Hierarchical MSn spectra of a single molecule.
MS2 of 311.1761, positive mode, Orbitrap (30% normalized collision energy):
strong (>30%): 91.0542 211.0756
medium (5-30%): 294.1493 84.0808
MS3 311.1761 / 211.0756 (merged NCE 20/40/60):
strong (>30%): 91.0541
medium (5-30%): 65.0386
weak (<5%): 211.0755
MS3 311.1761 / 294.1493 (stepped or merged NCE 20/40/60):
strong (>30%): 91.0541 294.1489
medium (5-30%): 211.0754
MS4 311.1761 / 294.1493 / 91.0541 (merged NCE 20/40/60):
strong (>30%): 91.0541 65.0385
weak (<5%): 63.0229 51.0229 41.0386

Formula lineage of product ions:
C19H23N2O2+, minus C5H12N2 gives C14H11O2+
C19H23N2O2+, minus H3N gives C19H20NO2+, minus C12H13NO2 gives C7H7+
adduct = [M+H]+
formula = C19H22N2O2
smiles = NC1(CNC(=O)c2ccc(OCc3ccccc3)cc2)CCC1
